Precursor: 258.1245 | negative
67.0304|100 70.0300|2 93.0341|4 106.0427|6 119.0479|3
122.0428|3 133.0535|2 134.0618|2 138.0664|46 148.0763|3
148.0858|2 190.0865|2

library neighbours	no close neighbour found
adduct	[M-H]-
formula	C14H17N3O2
precursor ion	C14H16N3O2-
groups	amide, phenol, benzene ring, pyrazole
smiles	O=C(CCn1cccn1)NCCc1ccc(O)cc1
name	N-[2-(4-hydroxyphenyl)ethyl]-3-(1H-pyrazol-1-yl)propanamide
instrument	Bruker timsTOF Pro 2
collision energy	40 eV
ccs	159.4
